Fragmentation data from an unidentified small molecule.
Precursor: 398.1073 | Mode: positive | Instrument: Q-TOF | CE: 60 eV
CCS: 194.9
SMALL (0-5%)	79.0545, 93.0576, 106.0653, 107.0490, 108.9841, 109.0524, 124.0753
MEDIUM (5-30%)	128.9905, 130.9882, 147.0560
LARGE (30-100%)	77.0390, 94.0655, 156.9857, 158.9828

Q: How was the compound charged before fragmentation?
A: [M+H]+
Q: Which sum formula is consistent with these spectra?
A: C21H17ClFN3O2
Q: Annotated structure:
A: Cc1ccc(NC(=O)Nc2ccccc2)cc1NC(=O)c1ccc(F)cc1Cl
Q: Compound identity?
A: 2-chloro-4-fluoro-N-{2-methyl-5-[(phenylcarbamoyl)amino]phenyl}benzamide
